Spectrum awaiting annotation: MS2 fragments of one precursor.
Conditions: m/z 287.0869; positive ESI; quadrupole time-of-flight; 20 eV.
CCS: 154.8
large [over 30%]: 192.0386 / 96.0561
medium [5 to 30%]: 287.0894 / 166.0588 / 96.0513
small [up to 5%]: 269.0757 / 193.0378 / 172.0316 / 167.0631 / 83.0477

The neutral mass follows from [M+H]+ as 287.0869 - 1.0073 = 286.0796 Da.
10 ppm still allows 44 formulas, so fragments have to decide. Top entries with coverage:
C12H13ClF2N4 -0.2 ppm, 98%
C9H16F2N2O4S -0.9 ppm, 99%
C7H10F4N6O2 -1.8 ppm, 98%
C10H9F3N6O +2.2 ppm, 99%
C10H20FO4PS -2.7 ppm, 99%
Fragment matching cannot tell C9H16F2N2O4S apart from C10H9F3N6O; the correct formula is C10H9F3N6O (+2.2 ppm, RDBE 8).
Going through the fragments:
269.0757 C10H8F3N6+, loss of water (H2O)
192.0386 C6H5F3N3O+, loss of C4H5N3
172.0316 C6H4F2N3O+, loss of C4H6FN3
166.0588 C5H7F3N3+, loss of C5H3N3O
96.0561 C4H6N3+, loss of C6H4F3N3O
Hit: 1-(pyridazin-3-yl)-3-[1-(2,2,2-trifluoroethyl)-1H-pyrazol-3-yl]urea, C10H9F3N6O, O=C(Nc1cccnn1)Nc1ccn(CC(F)(F)F)n1
